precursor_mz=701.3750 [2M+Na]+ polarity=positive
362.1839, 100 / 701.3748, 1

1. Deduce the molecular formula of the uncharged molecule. C20H25N3O2
2. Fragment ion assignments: 362.1839 C20H25N3NaO2+
3. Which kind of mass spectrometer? Bruker timsTOF Pro 2
4. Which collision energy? 20 eV
5. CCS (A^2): 268.6
